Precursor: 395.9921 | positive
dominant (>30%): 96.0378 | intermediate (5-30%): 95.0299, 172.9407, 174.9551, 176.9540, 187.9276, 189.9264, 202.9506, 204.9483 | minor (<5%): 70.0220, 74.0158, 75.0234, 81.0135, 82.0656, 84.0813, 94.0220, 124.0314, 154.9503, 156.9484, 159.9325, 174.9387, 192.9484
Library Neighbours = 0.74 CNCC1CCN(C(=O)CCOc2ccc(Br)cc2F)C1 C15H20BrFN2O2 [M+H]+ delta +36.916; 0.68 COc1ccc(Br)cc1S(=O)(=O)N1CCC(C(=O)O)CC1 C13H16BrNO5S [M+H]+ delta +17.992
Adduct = [M+H]+
Formula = C13H15BrFNO5S
Fragments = 202.9506 C7H5BrFO+, 187.9276 C6H2BrFO+, 174.9551 C6H5BrF+, 96.0378 C6H5F+, 95.0299 C6H4F+
Smiles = S(=O)(=O)(c1c(Br)ccc(OC)c1F)N1C(C)CCC1C(=O)O
Instrument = Bruker timsTOF Pro 2
Collision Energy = 60 eV
Ccs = 167.3
